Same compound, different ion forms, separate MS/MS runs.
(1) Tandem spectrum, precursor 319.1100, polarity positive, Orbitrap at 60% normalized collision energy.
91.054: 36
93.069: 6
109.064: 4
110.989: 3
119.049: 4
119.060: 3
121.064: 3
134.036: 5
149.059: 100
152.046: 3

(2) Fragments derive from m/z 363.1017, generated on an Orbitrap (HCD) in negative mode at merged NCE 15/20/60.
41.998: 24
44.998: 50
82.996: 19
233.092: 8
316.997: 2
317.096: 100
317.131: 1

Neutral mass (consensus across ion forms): 318.1027 from 319.1100 as [M+H]+, 318.1035 from 363.1017 as [M+HCOO]-
- Candidate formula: C16H18N2O3S
- Which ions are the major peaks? from the [M+HCOO]- precursor, 317.096 C16H17N2O3S-, 233.092 C12H13N2O3-, 82.996 C4H3S-, 41.998 CNO-
- Write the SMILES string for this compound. COc1c(C)cccc1C(=O)NCCNC(=O)c1cccs1
